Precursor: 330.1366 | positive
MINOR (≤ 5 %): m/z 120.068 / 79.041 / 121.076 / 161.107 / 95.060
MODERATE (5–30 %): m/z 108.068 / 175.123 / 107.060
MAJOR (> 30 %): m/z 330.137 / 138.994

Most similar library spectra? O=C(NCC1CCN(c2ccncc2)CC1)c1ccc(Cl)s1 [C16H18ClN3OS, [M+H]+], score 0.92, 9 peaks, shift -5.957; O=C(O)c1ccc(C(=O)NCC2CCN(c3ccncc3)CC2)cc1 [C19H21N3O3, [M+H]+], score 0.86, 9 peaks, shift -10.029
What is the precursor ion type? [M+H]+
Candidate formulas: C17H20N3O2P (0.0 ppm), C18H20ClN3O (-0.5 ppm), C16H24FNOS2 (+3.0 ppm); 18 CHNOPSFCl formulas within 5 ppm
Give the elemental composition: C18H20ClN3O
Ion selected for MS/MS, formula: C18H21ClN3O+
Identify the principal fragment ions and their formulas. 175.123 C11H15N2+, 138.994 C7H4ClO+, 108.068 C6H8N2+, 107.060 C6H7N2+
Assigned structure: O=C(NCC1CCN(c2ccncc2)CC1)c1ccccc1Cl
Which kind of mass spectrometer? Orbitrap ID-X
Which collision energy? stepped or merged NCE 15/20/30/60
